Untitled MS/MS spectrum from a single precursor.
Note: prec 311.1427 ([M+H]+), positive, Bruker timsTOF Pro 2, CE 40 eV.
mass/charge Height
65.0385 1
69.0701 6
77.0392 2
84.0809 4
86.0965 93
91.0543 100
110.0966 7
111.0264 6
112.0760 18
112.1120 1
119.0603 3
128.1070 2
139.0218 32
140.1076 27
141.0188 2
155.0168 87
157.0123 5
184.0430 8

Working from [M+H]+: M = 311.1427 - 1.0073 = 310.1354 Da.
formula_candidates=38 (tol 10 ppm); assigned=C15H22N2O3S; error=+1.0 ppm; rdbe=6
Diagnostic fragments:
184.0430 C8H10NO2S+, loss of C7H13NO
155.0168 C7H7O2S+, loss of C8H16N2O
140.1076 C8H14NO+, loss of C7H9NO2S
139.0218 C7H7OS+, loss of C8H16N2O2
112.0760 C6H10NO+, loss of C9H13NO2S
91.0543 C7H7+, loss of C8H16N2O3S
86.0965 C5H12N+, loss of C10H11NO3S
Compound: O=S(=O)(NCCC(=O)N1CCCCC1)c1ccc(C)cc1; Formula: C15H22N2O3S
